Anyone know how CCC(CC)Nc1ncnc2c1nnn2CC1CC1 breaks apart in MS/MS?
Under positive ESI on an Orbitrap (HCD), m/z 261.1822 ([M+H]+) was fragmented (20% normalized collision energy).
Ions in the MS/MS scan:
• 109.0508	4
• 137.0570	17 [C4H5N6+]
• 191.1039	100 [C8H11N6+]
• 207.1355	15 [C9H15N6+]
• 261.1823	89 [C13H21N6+]
